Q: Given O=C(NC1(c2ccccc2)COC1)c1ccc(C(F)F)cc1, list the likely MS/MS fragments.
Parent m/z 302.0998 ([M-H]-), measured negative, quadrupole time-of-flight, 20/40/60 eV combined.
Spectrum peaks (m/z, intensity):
mass/charge: 87.0237 107.0299 121.0455 127.0362 149.0406 169.0469 252.0834 272.0890
relative abundance: 4 26 3 22 3 44 3 100
